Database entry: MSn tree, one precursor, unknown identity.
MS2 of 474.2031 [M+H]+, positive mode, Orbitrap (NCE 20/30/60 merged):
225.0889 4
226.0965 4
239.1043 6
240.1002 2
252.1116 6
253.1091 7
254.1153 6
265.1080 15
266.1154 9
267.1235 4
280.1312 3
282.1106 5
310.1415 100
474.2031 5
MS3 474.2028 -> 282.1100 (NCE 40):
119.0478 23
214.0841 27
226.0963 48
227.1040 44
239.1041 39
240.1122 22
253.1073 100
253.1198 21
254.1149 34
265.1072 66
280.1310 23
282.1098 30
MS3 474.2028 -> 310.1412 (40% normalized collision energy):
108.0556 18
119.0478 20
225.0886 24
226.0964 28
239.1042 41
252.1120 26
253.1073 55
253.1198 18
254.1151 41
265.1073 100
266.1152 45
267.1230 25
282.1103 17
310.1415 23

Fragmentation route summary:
C20H28N9O3S+ -(C7H16N2O2S)-> C13H12N7O+
C20H28N9O3S+ -(C5H12N2O2S)-> C15H16N7O+
1. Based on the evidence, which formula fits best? C20H27N9O3S
2. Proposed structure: Nc1ncc(-c2cn3cc(CN4CCN(S(C)(=O)=O)CC4)nc3c(N3CCOCC3)n2)cn1
